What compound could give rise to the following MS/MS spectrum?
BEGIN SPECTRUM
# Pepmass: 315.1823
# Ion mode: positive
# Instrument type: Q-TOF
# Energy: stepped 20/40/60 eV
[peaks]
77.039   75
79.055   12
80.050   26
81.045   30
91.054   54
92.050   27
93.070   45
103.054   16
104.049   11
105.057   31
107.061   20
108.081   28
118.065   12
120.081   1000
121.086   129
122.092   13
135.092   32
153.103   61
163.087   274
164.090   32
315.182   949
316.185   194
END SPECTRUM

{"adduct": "[M+H]+", "precursor_ion": "C17H23N4O2+", "formula": "C17H22N4O2", "rdbe": "9", "groups": "amide, pyridine, pyrazole", "smiles": "Cc1cc(C)c(CNC(=O)C2CCCOC2c2cn[nH]c2)cn1"}
